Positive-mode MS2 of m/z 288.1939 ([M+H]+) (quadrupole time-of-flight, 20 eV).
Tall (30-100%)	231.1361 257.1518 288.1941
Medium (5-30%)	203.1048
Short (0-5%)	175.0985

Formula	C14H21N7
Precursor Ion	C14H22N7+
Smiles	CN1CCN(c2ncnc3c2nnn3C2CC2)CC1(C)C
